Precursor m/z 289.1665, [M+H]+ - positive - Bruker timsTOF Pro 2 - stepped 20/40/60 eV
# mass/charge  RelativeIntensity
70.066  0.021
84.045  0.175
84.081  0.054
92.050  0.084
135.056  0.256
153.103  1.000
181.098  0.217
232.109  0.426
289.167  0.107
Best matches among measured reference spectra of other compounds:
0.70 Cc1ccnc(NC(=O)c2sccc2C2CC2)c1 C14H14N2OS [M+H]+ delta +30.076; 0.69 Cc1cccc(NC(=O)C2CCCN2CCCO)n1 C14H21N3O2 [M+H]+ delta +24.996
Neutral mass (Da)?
288.1586
Suggest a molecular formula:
C15H20N4O2
Composition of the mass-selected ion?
C15H21N4O2+
Give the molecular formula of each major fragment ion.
232.109 C12H14N3O2+, 181.098 C9H13N2O2+, 153.103 C8H13N2O+, 135.056 C7H7N2O+, 84.045 C4H6NO+
Substructure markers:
70.066 = pyrrolinium (proline/pyrrolidine immonium)
Double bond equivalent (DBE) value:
8
Annotation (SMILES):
Cc1cccc(NC(=O)C2CCCN2C(=O)N2CCC2)n1
